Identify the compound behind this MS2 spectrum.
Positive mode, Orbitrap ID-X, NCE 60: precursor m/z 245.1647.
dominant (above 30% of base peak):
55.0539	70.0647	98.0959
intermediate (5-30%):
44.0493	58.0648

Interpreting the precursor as [M+H]+ gives M = 245.1647 - 1.0073, i.e. 244.1574 Da.
There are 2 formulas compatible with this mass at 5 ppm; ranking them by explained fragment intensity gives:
C15H20N2O -0.6 ppm, 100%
C10H20F4N2 +4.8 ppm, 14%
Result: C15H20N2O explains the most MS/MS signal at -0.6 ppm, RDBE 7.
Observed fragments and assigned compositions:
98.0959 C6H12N+, loss of C9H9NO
70.0647 C4H8N+, loss of C11H13NO
58.0648 C3H8N+, loss of C12H13NO
55.0539 C4H7+, loss of C11H14N2O
44.0493 C2H6N+, loss of C13H15NO
What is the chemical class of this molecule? Alkaloids and derivatives / Lupin alkaloids
So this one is Rhombifoline, C15H20N2O, with SMILES C=CCCN1CC2CC(C1)c1cccc(=O)n1C2.
